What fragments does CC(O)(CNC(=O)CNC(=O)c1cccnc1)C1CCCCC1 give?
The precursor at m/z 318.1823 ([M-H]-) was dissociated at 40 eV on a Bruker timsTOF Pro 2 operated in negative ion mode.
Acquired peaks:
{Masse 78.0351 Int. 53.5 "C5H4N-"; Masse 85.0408 Int. 12.4 "C3H5N2O-"; Masse 113.0357 Int. 100.0 "C4H5N2O2-"; Masse 117.0460 Int. 36.5 "C7H5N2-"; Masse 121.0410 Int. 14.5 "C6H5N2O-"; Masse 133.0406 Int. 12.7 "C7H5N2O-"; Masse 135.0568 Int. 67.1 "C7H7N2O-"; Masse 161.0359 Int. 51.2 "C8H5N2O2-"}
